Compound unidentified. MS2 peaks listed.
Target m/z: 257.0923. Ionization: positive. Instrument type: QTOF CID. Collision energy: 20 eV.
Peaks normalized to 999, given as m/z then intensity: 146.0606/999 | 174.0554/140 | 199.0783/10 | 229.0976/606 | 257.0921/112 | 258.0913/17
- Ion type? [M+H-H2O]+
- Precursor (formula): C14H13N2O3+
- Which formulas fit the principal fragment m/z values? 229.0976 C13H13N2O2+, 174.0554 C10H8NO2+, 146.0606 C9H8NO+
- Peak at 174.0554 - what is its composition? C10H8NO2+
- Which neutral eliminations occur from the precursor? CO (carbon monoxide) to 229.0976
- Which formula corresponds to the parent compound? C14H14N2O4
- Functional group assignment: carboxylic acid, amide, lactam, benzene ring
- Annotation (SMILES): OC(=O)C1(NC(=O)CN2Cc3ccccc3C2=O)CC1
